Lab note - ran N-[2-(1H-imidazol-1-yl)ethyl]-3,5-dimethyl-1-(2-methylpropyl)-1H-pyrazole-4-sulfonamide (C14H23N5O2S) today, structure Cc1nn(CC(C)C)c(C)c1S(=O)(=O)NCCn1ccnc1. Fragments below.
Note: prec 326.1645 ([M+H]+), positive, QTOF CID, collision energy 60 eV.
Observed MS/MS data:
S (>30%): [159.0228]
M (5-30%): [69.0451 [C3H5N2+] 94.0661 [C6H8N+] 95.0605 [C5H7N2+] 109.0766 [C6H9N2+] 111.0557 151.1237 [C9H15N2+] 215.0852 [C9H15N2O2S+]]
